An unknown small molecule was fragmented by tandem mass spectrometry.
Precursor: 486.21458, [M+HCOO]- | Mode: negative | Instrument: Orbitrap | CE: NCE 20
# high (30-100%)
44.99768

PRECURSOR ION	C27H28N5O4-
FORMULA	C26H27N5O2
GROUPS	alcohol; tertiary amine; benzene ring; pyridine; piperazine; pyrimidine
SMILES	n1c(-c2cccnc2)nc(N2CCN(CC(O)COc3ccccc3)CC2)c2ccccc12
